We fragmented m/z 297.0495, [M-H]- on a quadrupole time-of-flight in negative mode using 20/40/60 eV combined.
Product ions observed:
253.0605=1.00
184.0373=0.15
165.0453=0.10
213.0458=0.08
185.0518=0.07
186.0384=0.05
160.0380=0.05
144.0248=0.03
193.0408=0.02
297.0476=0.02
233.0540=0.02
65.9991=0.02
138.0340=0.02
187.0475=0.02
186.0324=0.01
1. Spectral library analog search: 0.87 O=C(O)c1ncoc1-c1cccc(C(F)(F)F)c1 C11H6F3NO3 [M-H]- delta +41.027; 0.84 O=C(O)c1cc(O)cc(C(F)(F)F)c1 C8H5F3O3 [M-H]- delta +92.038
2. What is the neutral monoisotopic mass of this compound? 298.0565
3. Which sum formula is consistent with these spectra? C13H9F3N2O3
4. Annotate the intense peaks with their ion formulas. 253.0605 C12H8F3N2O-; 213.0458 C12H6FN2O-; 165.0453 C11H5N2-
5. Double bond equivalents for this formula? 9
6. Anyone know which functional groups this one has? carboxylic acid, benzene ring, trifluoromethyl
7. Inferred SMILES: Cc1cc(=O)c(C(=O)O)nn1-c1ccccc1C(F)(F)F
8. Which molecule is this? 6-methyl-4-oxo-1-[2-(trifluoromethyl)phenyl]-1,4-dihydropyridazine-3-carboxylic acid
